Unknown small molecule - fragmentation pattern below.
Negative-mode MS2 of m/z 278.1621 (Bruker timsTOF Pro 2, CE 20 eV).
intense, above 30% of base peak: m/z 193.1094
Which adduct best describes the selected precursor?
[M-H]-
Which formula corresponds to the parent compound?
C13H21N5O2
Functional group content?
amide, urea, piperidine, pyrazole
Please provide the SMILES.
CC(C)NC(=O)N1CCCC(c2cc(C(N)=O)[nH]n2)C1
